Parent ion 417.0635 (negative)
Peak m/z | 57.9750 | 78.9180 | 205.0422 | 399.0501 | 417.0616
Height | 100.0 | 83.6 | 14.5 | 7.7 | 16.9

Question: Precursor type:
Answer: [M-H]-
Question: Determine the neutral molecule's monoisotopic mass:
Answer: 418.0714
Question: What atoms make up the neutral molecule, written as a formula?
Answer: C20H23BrN2OS
Question: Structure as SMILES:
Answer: CN(Cc1ccccc1)C(=S)NC(=O)c1ccc(C(C)(C)C)c(Br)c1
Question: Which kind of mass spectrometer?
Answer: Orbitrap ID-X
Question: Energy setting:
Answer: NCE 30%
